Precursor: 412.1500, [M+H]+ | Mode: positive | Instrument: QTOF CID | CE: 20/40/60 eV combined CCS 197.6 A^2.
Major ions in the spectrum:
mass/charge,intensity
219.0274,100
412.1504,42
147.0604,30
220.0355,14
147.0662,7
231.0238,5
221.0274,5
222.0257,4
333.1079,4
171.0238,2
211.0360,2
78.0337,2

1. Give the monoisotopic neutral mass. 411.1417
2. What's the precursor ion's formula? C22H23FN3O2S+
3. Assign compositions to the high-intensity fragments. 219.0274 C12H8FOS+
4. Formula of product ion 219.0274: C12H8FOS+
5. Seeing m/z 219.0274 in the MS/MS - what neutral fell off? C10H15N3O
6. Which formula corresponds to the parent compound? C22H22FN3O2S
7. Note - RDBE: 13
8. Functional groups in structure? amide, methoxy, aniline nitrogen, benzene ring, pyridine, piperazine, thiophene
9. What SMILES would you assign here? COc1ccnc(N2CCN(C(=O)c3cc(C)c(-c4ccc(F)cc4)s3)CC2)c1
